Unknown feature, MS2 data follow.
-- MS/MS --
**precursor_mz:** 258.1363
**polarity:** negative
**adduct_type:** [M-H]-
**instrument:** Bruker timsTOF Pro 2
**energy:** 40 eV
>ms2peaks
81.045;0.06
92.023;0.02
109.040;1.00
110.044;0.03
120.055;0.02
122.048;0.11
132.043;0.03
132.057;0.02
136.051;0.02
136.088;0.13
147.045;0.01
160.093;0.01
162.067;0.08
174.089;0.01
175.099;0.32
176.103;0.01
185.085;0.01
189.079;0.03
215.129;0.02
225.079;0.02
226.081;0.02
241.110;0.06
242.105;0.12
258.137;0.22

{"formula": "C13H17N5O", "smiles": "Cc1cc(=O)[nH]c(CNc2ccnc(C(C)C)n2)n1"}
